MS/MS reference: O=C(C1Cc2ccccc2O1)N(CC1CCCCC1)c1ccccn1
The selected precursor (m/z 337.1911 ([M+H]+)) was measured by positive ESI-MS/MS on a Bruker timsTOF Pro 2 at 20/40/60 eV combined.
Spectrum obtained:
337.192|1.00[C21H25N2O2+]  135.056|0.88[C7H7N2O+]  231.150|0.23[C14H19N2O+]  191.155|0.22[C12H19N2+]  91.055|0.22[C7H7+]  119.050|0.12[C8H7O+]  241.098|0.12[C14H13N2O2+]  95.061|0.10[C5H7N2+]  97.102|0.09[C7H13+]  147.055|0.06[C8H7N2O+]  78.034|0.06[C5H4N+]
